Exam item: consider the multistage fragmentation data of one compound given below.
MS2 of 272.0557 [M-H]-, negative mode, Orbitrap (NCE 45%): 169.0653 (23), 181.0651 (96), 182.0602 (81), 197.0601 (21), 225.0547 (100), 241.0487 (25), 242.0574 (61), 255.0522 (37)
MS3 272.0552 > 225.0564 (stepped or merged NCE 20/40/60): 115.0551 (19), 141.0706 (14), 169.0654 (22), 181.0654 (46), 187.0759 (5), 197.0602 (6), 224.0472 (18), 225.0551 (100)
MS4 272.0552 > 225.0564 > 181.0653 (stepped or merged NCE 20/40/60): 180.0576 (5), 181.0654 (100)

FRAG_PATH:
C14H10NO5- -(HNO2)-> C14H9O3- -(CO2)-> C13H9O-
Which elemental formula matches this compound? C14H11NO5. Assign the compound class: Benzene and substituted derivatives / Benzophenones. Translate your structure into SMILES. Cc1ccc(C(=O)c2cc(O)c(O)c([N+](=O)[O-])c2)cc1. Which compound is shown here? Tolcapone.
